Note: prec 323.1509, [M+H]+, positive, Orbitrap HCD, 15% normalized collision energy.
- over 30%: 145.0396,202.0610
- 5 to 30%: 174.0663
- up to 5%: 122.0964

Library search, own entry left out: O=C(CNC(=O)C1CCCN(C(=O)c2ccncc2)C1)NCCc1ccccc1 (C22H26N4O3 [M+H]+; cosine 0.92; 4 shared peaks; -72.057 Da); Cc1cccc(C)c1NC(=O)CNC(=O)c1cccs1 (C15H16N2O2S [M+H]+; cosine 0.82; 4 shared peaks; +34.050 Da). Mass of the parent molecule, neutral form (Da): 322.1430. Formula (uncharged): C18H18N4O2. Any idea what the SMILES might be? Cc1cccc(C)c1NC(=O)CNC(=O)c1ccc2[nH]ncc2c1. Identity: N-(2,6-dimethylphenyl)-2-[(1H-indazol-5-yl)formamido]acetamide.
